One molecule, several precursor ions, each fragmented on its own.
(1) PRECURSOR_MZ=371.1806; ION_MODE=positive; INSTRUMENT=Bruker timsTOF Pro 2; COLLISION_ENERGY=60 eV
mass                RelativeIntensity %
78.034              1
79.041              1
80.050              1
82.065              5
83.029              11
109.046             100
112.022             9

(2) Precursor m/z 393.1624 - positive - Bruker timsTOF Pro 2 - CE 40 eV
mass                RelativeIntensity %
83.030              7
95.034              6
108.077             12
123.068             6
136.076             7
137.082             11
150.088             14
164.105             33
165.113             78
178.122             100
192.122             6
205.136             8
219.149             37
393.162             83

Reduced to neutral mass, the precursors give 370.1733 from 371.1806 as [M+H]+; 370.1732 from 393.1624 as [M+Na]+.
Q: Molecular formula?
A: C18H27FN2O3S
Q: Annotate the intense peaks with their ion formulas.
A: from the [M+Na]+ precursor, 178.122 C11H16NO+, 164.105 C8H15NNaO+, 150.088 C7H13NNaO+, 136.076 C8H10NO+, 108.077 C5H11NNa+
Q: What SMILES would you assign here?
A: CC(C)C(C)NC(=O)C1CCN(S(=O)(=O)Cc2ccc(F)cc2)CC1
